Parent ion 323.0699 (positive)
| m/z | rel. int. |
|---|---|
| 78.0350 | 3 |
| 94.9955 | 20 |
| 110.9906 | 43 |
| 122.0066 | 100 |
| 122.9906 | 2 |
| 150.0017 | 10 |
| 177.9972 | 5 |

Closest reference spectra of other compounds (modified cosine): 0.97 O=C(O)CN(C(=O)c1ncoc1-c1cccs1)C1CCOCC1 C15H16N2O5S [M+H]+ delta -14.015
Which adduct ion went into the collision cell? [M+H]+
Monoisotopic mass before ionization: 322.0623
Candidate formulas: C14H14N2O5S (+0.9 ppm), C7H20ClN4O4PS (-1.6 ppm), C12H11FN6O2S (-6.8 ppm); 97 CHNOPSFCl formulas within 10 ppm
Assigned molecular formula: C14H14N2O5S
Formula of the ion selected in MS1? C14H15N2O5S+
Peak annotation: 177.9972 C8H4NO2S+, 150.0017 C7H4NOS+, 122.0066 C6H4NS+
Which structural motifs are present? carboxylic acid; amide; morpholine; thiophene
Can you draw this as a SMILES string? O=C(O)CC1CN(C(=O)c2ncoc2-c2cccs2)CCO1
Known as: 2-{4-[5-(thiophen-2-yl)-1,3-oxazole-4-carbonyl]morpholin-2-yl}acetic acid
MS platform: Bruker timsTOF Pro 2
CE: 60 eV
Collision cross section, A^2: 165.3
